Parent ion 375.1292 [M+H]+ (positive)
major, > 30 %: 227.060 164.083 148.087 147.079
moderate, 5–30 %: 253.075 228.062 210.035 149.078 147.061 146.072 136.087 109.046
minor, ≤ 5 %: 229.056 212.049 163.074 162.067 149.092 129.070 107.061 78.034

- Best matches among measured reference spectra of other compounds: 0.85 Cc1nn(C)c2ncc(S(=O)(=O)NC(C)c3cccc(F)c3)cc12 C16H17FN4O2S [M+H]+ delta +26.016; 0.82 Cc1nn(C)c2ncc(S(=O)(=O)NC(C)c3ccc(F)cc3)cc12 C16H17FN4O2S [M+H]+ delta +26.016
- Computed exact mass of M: 374.1213
- So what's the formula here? C18H19FN4O2S
- Best-matching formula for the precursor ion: C18H20FN4O2S+
- Enter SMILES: Cc1nn(C)c2ncc(S(=O)(=O)NC3CC(c4cccc(F)c4)C3)cc12
- Instrument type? Bruker timsTOF Pro 2
- Energy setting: 40 eV
- CCS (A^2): 195.2
